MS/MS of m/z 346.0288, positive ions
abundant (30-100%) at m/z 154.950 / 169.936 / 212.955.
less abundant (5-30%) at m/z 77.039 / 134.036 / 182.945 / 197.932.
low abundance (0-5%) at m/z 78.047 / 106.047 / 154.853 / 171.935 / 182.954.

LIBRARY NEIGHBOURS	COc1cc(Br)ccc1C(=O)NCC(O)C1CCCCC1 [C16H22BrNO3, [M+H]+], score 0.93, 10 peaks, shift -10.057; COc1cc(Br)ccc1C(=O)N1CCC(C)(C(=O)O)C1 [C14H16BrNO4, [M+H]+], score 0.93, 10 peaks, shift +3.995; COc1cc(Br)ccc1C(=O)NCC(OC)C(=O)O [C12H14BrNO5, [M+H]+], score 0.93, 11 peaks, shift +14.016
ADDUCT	[M+H]+
FORMULA	C13H16BrNO5
DIAGNOSTIC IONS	77.039 = phenyl
SMILES	COC(=O)C(C)(O)CNC(=O)c1ccc(Br)cc1OC
INSTRUMENT	Bruker timsTOF Pro 2
COLLISION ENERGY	60 eV
CCS	167.9
